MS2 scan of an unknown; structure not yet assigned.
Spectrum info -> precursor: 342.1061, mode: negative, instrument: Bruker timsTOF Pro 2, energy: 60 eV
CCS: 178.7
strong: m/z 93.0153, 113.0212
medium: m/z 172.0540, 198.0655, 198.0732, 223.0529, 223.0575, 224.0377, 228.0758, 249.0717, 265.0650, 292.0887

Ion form [M-H]-; neutral M computed as 342.1061 + 1.0073 = 343.1134.
Accurate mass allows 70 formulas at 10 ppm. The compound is C18H15F2N3O2 (+0.4 ppm, 12 rings plus double bonds).
Explained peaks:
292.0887 C17H11FN3O-, loss of CH3FO
228.0758 C12H10N3O2-, loss of C6H4F2
198.0655 C11H8N3O-, loss of C7H6F2O
113.0212 C6H3F2-, loss of C12H11N3O2
Formula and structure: C18H15F2N3O2; O=C(Nc1ccc2[nH]c(C3CCCO3)nc2c1)c1c(F)cccc1F
